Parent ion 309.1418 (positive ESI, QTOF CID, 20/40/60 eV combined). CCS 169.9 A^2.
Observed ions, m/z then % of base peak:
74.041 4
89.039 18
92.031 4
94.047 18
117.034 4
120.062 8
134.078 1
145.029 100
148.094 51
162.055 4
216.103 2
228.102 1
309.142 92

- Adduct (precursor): [M+H]+
- Write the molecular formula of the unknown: C16H18F2N2O2
- Connectivity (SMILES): O=C(NCC1CCCN1CC(F)F)c1coc2ccccc12
